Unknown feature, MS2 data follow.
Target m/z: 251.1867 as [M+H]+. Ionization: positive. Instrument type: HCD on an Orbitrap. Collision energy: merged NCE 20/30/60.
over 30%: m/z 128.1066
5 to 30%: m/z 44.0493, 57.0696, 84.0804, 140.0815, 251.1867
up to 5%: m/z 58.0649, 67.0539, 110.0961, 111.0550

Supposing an [M+H]+ ion, M works out to 251.1867 - 1.0073 = 250.1794 Da.
Considering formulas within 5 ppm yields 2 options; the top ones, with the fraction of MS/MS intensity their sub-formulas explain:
C13H22N4O +0.2 ppm, 100%
C10H23FN4O2 -4.3 ppm, 89%
Best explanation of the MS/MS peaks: C13H22N4O (+0.2 ppm, RDBE 5).
Fragment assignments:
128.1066 C7H14NO+, loss of C6H9N3
110.0961 C7H12N+, loss of C6H11N3O
84.0804 C5H10N+, loss of C8H13N3O; tetrahydropyridinium (piperidine type)
57.0696 C4H9+, loss of C9H14N4O; butyl cation
44.0493 C2H6N+, loss of C11H17N3O
Explained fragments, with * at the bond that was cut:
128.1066 *CN1CCC(O)C(C)C1
110.0961 *CN1CCC(*)C(C)C1
The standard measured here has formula C13H22N4O and structure CC1CN(Cc2nnc(C3CC3)n2C)CCC1O.
